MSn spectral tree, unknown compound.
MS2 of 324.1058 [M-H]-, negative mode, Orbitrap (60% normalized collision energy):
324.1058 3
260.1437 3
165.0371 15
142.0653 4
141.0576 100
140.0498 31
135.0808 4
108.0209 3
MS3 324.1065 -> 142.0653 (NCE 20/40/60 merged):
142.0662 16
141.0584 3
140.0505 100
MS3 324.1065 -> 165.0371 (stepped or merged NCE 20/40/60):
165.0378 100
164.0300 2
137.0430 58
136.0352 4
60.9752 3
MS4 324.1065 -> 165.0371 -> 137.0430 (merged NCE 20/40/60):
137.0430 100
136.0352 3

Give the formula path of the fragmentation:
C19H18NO2S- -(C9H10O2S)-> C10H8N-
C19H18NO2S- -(C10H9NO)-> C9H9OS- -(CO)-> C8H9S-
formula	C19H19NO2S
smiles	Cc1cc(C)c(S(=O)(=O)Nc2cccc3ccccc23)c(C)c1
